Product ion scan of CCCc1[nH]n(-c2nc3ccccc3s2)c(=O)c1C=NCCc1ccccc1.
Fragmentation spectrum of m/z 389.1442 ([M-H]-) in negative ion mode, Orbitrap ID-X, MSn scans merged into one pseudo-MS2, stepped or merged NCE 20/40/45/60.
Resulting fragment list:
strong (> 30 %) at m/z 255.035, 149.018, 148.010.
medium (5–30 %) at m/z 389.144, 297.081, 283.066, 254.076, 254.027, 176.029, 65.998.
weak (≤ 5 %) at m/z 285.081, 267.035, 134.007, 120.999, 120.020, 107.062, 93.046, 64.007, 41.998.
